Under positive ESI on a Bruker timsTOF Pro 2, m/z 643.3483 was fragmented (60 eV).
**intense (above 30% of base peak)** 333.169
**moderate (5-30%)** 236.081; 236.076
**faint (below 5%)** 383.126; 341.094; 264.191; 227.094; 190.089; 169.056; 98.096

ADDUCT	[2M+Na]+
FORMULA	C18H22N4O
SMILES	c1ccn(-c2cccc(C(C)NC(=O)N3CC4CCC3C4)c2)n1
